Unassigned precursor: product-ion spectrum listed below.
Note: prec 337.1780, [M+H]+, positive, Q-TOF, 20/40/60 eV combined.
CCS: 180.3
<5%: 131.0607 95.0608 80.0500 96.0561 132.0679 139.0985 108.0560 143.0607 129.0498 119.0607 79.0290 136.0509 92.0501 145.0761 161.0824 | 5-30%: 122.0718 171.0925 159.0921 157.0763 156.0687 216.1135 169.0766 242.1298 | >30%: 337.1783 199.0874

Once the [M+H]+ adduct is accounted for, M = 337.1780 - 1.0073 = 336.1707 Da.
10 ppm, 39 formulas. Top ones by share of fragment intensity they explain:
C15H21FN6O2 -0.8 ppm, 99%
C16H25N4O2P -2.3 ppm, 97%
C18H20N6O +2.6 ppm, 97%
Result: C18H20N6O (+2.6 ppm, RDBE 12). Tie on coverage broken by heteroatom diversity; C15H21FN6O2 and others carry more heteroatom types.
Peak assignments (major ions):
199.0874 C12H11N2O+, loss of C6H10N4
171.0925 C11H11N2+, loss of C7H10N4O
159.0921 C10H11N2+, loss of C8H10N4O
157.0763 C10H9N2+, loss of C8H12N4O
122.0718 C6H8N3+, loss of C12H13N3O
Cleavage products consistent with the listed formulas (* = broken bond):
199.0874 *C(=O)Cn1c(C2CC2)nc2ccccc21
171.0925 *Cn1c(C2CC2)nc2ccccc21
159.0921 *n1c(C2CC2)nc2ccccc21
157.0763 *n1c(C2CC2)nc2ccccc21
Identified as 2-(2-cyclopropyl-1H-1,3-benzodiazol-1-yl)-N-{2-[(pyrimidin-2-yl)amino]ethyl}acetamide (C18H20N6O); SMILES: O=C(Cn1c(C2CC2)nc2ccccc21)NCCNc1ncccn1
